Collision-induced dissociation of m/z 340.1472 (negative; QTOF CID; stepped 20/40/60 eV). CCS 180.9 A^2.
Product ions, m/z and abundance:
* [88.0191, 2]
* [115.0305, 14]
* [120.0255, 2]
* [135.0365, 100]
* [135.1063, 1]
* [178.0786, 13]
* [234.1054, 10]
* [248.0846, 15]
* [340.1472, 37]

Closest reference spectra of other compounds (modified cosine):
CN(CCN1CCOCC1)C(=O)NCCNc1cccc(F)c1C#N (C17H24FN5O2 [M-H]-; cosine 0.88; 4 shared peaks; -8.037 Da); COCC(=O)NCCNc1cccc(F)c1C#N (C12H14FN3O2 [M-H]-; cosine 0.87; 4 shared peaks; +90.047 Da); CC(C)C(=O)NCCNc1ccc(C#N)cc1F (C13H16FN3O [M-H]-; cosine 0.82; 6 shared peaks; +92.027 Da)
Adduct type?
[M-H]-
Neutral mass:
341.1540
Formula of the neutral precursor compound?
C19H20FN3O2
Deduce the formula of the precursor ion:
C19H19FN3O2-
Fragment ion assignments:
248.0846 C12H11FN3O2-; 234.1054 C12H13FN3O-; 178.0786 C9H9FN3-; 135.0365 C7H4FN2-; 115.0305 C7H3N2-
Functional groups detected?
amide, aniline nitrogen, nitrile, benzene ring, aryl fluoride
Which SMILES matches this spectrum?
CC(OCc1ccccc1)C(=O)NCCNc1cccc(F)c1C#N
